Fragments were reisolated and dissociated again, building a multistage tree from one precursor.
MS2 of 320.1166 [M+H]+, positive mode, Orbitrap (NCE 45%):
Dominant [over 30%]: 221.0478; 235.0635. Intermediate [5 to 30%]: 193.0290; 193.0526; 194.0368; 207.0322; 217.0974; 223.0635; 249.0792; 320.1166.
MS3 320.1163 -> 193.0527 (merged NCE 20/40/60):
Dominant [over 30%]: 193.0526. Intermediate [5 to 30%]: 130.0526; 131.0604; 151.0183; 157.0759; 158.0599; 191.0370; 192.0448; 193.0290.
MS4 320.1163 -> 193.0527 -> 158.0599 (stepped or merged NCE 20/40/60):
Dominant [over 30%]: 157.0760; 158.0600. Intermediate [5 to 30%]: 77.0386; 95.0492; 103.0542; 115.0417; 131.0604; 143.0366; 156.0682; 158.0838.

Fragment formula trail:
C16H19ClN3O2+ -(C6H9NO2)-> C10H10ClN2+
FORMULA: C16H18ClN3O2
SMILES: c1(Cl)cnc2ccc(OC)cc2c1N(C)CC(=O)NC1CC1
